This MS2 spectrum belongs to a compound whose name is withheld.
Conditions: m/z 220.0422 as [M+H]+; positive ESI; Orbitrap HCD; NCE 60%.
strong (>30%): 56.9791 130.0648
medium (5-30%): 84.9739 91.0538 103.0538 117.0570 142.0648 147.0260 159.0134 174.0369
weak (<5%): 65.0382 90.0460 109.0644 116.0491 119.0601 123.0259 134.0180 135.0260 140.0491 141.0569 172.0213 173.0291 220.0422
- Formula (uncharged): C11H9NO2S
- Enter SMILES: Cc1ccc(-c2nc(C(=O)O)cs2)cc1
